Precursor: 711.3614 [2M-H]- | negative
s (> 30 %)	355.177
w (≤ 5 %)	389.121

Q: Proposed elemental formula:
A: C19H24N4O3
Q: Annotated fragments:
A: 355.177 C19H23N4O3-
Q: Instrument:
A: Bruker timsTOF Pro 2
Q: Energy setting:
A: stepped 20/40/60 eV
Q: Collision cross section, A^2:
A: 268.6
